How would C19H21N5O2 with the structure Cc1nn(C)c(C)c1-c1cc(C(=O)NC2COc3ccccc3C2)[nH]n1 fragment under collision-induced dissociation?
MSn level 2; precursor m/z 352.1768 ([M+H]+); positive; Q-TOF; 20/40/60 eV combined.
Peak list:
77.0391 7 C6H5+
79.0549 4 C6H7+
91.0548 2 C7H7+
103.0550 3 C8H7+
104.0497 3 C7H6N+
106.0654 7 C7H8N+
118.0654 3 C8H8N+
120.0814 2 C8H10N+
123.0919 2
130.0656 2 C9H8N+
131.0614 14
132.0683 16
145.0763 2
146.0843 5
147.0920 30
148.0894 7
175.0869 8
203.0931 100 C10H11N4O+
352.1774 99 C19H22N5O2+
